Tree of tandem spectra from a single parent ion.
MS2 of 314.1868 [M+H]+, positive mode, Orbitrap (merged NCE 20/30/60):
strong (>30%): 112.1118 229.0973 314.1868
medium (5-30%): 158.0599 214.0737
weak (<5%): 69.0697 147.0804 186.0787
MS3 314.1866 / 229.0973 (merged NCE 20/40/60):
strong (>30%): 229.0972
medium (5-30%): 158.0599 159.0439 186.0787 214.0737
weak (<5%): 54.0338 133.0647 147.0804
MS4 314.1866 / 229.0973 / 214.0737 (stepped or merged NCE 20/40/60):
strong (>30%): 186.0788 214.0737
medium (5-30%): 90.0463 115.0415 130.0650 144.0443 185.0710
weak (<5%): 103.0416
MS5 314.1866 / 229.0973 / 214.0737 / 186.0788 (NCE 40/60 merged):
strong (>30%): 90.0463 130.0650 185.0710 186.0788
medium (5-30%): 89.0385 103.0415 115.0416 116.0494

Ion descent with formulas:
C18H24N3O2+, minus C5H11N gives C13H13N2O2+, minus CH3 gives C12H10N2O2+, minus CO gives C11H10N2O+
FORMULA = C18H23N3O2
SMILES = COc1ccc(-c2cc(=O)n(CCN3CCCCC3)cn2)cc1
